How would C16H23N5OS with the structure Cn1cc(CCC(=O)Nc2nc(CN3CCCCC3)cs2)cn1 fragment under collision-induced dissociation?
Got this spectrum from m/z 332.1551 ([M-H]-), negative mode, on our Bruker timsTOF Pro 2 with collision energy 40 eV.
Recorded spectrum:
intense: 177.0785. moderate: 111.0027 [C4H3N2S-] / 196.0918 [C9H14N3S-] / 332.1558 [C16H22N5OS-]. faint: 97.9947 [C3H2N2S-] / 195.0840 / 248.0737 [C11H12N4OS-].
